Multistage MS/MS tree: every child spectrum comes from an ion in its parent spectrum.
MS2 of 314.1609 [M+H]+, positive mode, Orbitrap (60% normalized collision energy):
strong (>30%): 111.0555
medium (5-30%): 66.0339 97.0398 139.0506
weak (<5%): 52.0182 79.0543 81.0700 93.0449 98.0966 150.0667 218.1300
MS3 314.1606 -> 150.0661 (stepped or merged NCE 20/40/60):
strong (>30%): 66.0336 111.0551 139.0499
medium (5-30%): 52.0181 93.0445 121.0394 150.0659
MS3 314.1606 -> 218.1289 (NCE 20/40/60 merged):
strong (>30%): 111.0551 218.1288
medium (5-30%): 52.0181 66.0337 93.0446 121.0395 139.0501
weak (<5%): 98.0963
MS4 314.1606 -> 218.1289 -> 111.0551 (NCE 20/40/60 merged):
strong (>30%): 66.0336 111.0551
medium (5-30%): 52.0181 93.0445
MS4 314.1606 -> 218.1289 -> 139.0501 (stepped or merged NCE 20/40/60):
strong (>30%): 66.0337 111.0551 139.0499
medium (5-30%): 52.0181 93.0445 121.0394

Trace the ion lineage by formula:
C16H20N5O2+ -(C9H12N2O)-> C7H8N3O+
C16H20N5O2+ -(C4H4N2O)-> C12H16N3O+ -(C7H9N)-> C5H7N2O+
1. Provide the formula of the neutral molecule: C16H19N5O2
2. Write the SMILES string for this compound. Cc1cnc(C(=O)N2CCC(COc3ncccn3)CC2)cn1
